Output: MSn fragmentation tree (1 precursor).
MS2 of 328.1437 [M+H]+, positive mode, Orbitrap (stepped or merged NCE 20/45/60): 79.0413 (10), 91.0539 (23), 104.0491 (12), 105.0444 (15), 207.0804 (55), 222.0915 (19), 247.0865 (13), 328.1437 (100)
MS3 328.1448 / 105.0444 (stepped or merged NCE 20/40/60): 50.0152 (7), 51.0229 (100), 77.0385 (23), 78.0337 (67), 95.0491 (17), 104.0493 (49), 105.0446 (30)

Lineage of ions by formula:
C21H18N3O+, minus C15H13NO gives C6H5N2+
Q: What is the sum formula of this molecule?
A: C21H17N3O
Q: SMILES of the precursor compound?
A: c1ccc(C2=NN3C(C2)c2ccccc2OC3c2cccnc2)cc1
